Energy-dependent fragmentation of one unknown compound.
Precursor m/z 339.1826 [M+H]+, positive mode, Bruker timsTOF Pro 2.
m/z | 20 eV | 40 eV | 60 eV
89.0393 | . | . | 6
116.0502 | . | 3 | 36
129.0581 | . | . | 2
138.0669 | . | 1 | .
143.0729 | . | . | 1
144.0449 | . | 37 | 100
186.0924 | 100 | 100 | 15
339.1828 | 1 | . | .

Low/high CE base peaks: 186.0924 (C12H12NO+) / 144.0449 (C9H6NO+).
FORMULA	C19H22N4O2
SMILES	CCCn1cc(C(=O)N2CCCC2c2noc(C)n2)c2ccccc21
